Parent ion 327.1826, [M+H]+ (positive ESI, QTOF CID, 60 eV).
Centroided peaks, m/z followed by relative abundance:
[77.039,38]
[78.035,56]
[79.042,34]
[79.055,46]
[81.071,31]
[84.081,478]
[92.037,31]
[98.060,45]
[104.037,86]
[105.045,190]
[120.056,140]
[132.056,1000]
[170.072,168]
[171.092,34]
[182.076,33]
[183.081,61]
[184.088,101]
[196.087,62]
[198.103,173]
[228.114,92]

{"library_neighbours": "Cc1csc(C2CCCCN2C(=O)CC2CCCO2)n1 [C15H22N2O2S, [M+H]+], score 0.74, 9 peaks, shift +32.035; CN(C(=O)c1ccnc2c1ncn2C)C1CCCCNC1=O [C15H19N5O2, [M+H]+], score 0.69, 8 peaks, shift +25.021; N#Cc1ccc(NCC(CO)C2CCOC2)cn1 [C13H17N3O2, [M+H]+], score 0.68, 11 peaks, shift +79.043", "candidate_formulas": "C15H31FO2S2 (+1.1 ppm), C10H24ClFN8O (+2.3 ppm), C18H22N4O2 (+3.2 ppm), C12H24F2N4O4 (-3.8 ppm), C13H20F2N8 (-7.9 ppm); 32 CHNOPSFCl formulas within 10 ppm", "formula": "C18H22N4O2", "precursor_ion": "C18H23N4O2+", "fragments": "198.103 C12H12N3+, 170.072 C10H8N3+, 132.056 C7H6N3+, 105.045 C6H5N2+, 84.081 C5H10N+", "smiles": "N#Cc1cnccc1N1CC2COCCC2(C(=O)N2CCCC2)C1", "name": "4-[7a-(pyrrolidine-1-carbonyl)-octahydropyrano[3,4-c]pyrrol-2-yl]pyridine-3-carbonitrile"}
